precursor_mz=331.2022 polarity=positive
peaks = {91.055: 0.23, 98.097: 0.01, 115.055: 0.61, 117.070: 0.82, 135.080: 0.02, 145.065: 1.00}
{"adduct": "[M+H]+", "neutral_mass": "330.1943", "formula": "C19H26N2O3", "fragments": "145.065 C10H9O+, 117.070 C9H9+, 115.055 C9H7+, 91.055 C7H7+", "smiles": "CN(CC(=O)O)C1CCCN(C(=O)c2ccc3c(c2)CCC3)CC1", "name": "2-{[1-(2,3-dihydro-1H-indene-5-carbonyl)azepan-4-yl](methyl)amino}acetic acid", "instrument": "Bruker timsTOF Pro 2", "collision_energy": "60 eV", "ccs": "181.8"}
